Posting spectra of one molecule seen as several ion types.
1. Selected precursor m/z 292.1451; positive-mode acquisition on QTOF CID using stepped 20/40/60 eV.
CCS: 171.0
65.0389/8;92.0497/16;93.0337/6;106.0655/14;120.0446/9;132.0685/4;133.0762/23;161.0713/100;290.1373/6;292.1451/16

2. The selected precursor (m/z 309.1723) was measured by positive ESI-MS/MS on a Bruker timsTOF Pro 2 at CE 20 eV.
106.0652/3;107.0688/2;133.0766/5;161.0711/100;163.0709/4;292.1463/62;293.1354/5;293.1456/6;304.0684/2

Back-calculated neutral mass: 308.1644 from 292.1451 as [M+H-NH3]+; 308.1650 from 309.1723 as [M+H]+.
Q: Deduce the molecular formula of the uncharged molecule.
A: C18H20N4O
Q: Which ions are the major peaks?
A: from the [M+H]+ precursor, 292.1463 C18H18N3O+; 161.0711 C9H9N2O+; 133.0766 C8H9N2+
Q: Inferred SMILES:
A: Cc1ncc(C(=O)NC2Cc3ccccc3C2N)c(C2CC2)n1
